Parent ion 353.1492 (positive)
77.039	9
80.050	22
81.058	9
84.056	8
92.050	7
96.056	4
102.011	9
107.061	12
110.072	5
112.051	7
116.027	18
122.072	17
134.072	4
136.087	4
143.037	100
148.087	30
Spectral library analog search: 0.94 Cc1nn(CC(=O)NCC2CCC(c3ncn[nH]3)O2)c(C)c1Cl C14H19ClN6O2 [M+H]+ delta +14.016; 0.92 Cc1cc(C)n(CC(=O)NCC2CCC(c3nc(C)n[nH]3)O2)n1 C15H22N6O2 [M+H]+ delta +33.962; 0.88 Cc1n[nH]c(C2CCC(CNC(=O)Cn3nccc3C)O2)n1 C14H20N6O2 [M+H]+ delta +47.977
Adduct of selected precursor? [M+H]+
Chemical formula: C15H21ClN6O2
What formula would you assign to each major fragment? 148.087 C8H10N3+; 143.037 C6H8ClN2+; 122.072 C6H8N3+; 112.051 C4H6N3O+; 107.061 C6H7N2+; 84.056 C3H6N3+; 81.058 C5H7N+; 80.050 C5H6N+
Number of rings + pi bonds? 8
Q: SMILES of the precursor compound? Cc1n[nH]c(C2CCC(CNC(=O)Cn3nc(C)c(Cl)c3C)O2)n1
Instrument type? Bruker timsTOF Pro 2
Collision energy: 60 eV
CCS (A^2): 186.1
